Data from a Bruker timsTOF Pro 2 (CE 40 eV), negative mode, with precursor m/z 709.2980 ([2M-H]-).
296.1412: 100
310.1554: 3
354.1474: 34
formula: C19H21N3O4
precursor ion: C38H41N6O8-
fragments: 354.1474 C19H20N3O4-; 296.1412 C17H18N3O2-
smiles: O=C(O)COc1ccc(C(=O)NC2CCN(c3ccccn3)CC2)cc1
